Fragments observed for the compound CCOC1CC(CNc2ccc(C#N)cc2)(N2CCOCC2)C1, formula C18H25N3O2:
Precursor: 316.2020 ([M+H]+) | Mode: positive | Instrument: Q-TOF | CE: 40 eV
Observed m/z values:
183.092 <100%> = C12H11N2+; 168.069 <42%> = C11H8N2+; 157.076 <17%> = C10H9N2+; 154.087 <13%> = C8H12NO2+; 152.107 <25%> = C9H14NO+; 129.045 <13%> = C8H5N2+; 88.076 <15%> = C4H10NO+; 83.050 <11%> = C5H7O+
Ion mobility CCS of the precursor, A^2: 183.3
